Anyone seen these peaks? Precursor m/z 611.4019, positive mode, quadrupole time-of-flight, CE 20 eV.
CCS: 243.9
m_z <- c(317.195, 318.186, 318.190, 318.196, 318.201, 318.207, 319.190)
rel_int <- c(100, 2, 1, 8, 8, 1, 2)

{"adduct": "[2M+Na]+", "formula": "C15H26N4O2", "precursor_ion": "C30H52N8NaO4+", "fragments": "317.195 C15H26N4NaO2+"}
